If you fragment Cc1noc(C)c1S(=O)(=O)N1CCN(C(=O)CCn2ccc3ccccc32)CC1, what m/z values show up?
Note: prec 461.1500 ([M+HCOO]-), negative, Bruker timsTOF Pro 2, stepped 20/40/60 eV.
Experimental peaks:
m/z 116.0506 [100.0][C8H6N-] 298.0877 [41.1] 298.0947 [18.8] 415.1406 [7.6][C20H23N4O4S-]
